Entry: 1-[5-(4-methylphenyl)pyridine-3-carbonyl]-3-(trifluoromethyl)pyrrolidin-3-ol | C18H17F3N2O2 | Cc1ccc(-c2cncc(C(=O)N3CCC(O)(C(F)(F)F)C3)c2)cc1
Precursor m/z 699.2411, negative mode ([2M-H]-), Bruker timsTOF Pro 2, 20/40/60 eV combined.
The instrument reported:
strong (>30%): 279.114
medium (5-30%): 168.083
weak (<5%): 224.109 110.023 251.083
Ion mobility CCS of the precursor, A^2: 242.6
